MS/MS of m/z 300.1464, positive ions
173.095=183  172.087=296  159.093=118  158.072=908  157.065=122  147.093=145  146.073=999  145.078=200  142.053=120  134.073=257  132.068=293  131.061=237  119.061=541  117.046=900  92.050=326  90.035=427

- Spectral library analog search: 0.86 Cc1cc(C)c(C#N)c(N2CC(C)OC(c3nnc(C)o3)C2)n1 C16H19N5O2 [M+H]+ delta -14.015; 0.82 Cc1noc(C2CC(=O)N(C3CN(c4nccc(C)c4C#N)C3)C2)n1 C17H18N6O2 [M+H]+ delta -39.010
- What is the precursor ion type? [M+H]+
- What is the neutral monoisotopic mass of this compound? 299.1382
- Formulas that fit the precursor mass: C9H23Cl2N7 (-0.3 ppm), C7H19ClFN9O (+2.0 ppm), C13H22N3O3P (-2.5 ppm), C15H17N5O2 (+3.0 ppm), C9H19F2N5O4 (-4.6 ppm); 26 CHNOPSFCl formulas within 10 ppm
- State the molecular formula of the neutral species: C15H17N5O2
- Structure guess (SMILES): Cc1ccc(C#N)c(N2CC(C)OC(c3nnc(C)o3)C2)n1
- MS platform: Bruker timsTOF Pro 2
- Energy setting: 60 eV
- Collision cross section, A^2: 166.5
